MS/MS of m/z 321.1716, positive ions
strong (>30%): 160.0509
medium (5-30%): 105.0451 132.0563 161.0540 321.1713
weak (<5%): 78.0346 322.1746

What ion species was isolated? [M+H]+
What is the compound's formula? C19H20N4O
Any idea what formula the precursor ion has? C19H21N4O+
Assign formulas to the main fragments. 160.0509 C8H6N3O+; 132.0563 C7H6N3+
What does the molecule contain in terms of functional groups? amide, benzene ring, pyrazole, pyrimidine
Give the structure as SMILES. Cc1ccn2ncc(C(=O)N(C)CC3CCc4ccccc43)c2n1
Instrument: Bruker timsTOF Pro 2
Which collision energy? 20/40/60 eV combined
Collision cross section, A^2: 169.8
